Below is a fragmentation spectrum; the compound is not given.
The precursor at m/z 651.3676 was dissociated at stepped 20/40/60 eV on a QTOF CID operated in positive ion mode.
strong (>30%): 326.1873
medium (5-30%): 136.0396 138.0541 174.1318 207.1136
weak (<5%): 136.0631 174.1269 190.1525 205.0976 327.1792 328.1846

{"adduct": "[2M+H]+", "fragments": "326.1873 C19H24N3O2+; 207.1136 C11H15N2O2+; 174.1269 C12H16N+; 138.0541 C7H8NO2+; 136.0396 C7H6NO2+", "formula": "C19H23N3O2", "rdbe": "10", "groups": "amide, aniline nitrogen, benzene ring, pyridine", "smiles": "CCC1CN(C)c2ccccc2CN1C(=O)c1ccc(=O)n(C)c1", "name": "5-(3-ethyl-1-methyl-2,3,4,5-tetrahydro-1H-1,4-benzodiazepine-4-carbonyl)-1-methyl-1,2-dihydropyridin-2-one"}
